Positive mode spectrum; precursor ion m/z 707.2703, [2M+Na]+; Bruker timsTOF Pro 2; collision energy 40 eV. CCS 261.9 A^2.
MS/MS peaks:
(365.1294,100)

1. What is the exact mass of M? 342.1402
2. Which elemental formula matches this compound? C19H22N2O2S
